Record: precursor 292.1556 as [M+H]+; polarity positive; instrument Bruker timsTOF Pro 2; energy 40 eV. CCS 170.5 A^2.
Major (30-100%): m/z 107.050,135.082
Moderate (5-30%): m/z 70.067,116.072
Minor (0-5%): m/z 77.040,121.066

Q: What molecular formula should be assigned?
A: C16H21NO4
Q: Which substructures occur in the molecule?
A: carboxylic acid; amide; benzene ring; pyrrolidine
Q: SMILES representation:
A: CCOc1ccc(CCC(=O)N2CCCC2C(=O)O)cc1
